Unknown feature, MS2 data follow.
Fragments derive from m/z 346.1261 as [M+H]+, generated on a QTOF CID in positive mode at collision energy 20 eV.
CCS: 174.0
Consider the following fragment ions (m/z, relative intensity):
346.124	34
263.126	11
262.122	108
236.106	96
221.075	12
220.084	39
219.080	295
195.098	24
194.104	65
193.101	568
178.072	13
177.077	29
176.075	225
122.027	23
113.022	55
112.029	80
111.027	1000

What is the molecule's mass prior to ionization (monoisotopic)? 345.1181
The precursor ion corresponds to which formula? C14H24N3O3S2+
What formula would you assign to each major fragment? 262.122 C10H20N3O3S+; 236.106 C8H18N3O3S+; 219.080 C8H15N2O3S+; 193.101 C7H17N2O2S+; 176.075 C7H14NO2S+; 111.027 C6H7S+
Identify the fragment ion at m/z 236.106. C8H18N3O3S+
Q: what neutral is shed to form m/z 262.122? C4H4S
Which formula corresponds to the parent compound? C14H23N3O3S2
DBE: 5
Which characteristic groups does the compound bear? sulfonamide, urea, piperidine, thiophene
Any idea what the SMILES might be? C(=O)(NC1CCN(S(=O)(=O)CC)CC1)NC(C)c1cccs1
